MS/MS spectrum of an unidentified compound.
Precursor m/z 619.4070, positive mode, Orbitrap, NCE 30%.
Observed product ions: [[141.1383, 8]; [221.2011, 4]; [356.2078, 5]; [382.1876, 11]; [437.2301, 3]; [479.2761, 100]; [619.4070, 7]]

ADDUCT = [M+H]+
NEUTRAL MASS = 618.4006
PRECURSOR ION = C34H51N8O3+
FRAGMENTS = 479.2761 C26H35N6O3+, 437.2301 C23H29N6O3+, 382.1876 C20H24N5O3+, 356.2078 C19H26N5O2+, 221.2011 C14H25N2+, 141.1383 C8H17N2+
FORMULA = C34H50N8O3
RDBE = 14
CLASS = Organoheterocyclic compounds / Pteridines and derivatives
GROUPS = amide, lactam, methoxy, tertiary amine, aniline nitrogen, benzene ring, piperazine
SMILES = CCC1C(=O)N(C)c2cnc(Nc3ccc(C(=O)NC4CCC(N5CCN(CC6CC6)CC5)CC4)cc3OC)nc2N1C(C)C
NAME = Volasertib
